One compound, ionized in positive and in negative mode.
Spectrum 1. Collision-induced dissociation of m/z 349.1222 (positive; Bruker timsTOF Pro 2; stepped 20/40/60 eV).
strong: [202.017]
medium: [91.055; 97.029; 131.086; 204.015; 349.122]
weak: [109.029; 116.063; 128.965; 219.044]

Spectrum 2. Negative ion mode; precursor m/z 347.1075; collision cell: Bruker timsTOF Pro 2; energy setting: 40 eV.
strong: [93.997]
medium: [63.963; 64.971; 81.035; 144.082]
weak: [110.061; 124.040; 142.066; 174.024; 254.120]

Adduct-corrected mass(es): 348.1149 from 349.1222 as [M+H]+, 348.1148 from 347.1075 as [M-H]-.
What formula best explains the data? C17H20N2O4S
What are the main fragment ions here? from the [M+H]+ precursor, 219.044 C7H11N2O4S+, 202.017 C7H8NO4S+, 131.086 C10H11+, 109.029 C6H5O2+, 91.055 C7H7+
What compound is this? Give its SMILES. CNS(=O)(=O)c1cc(C(=O)NCC2(c3ccccc3)CC2)c(C)o1
Give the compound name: 2-methyl-5-(methylsulfamoyl)-N-[(1-phenylcyclopropyl)methyl]furan-3-carboxamide
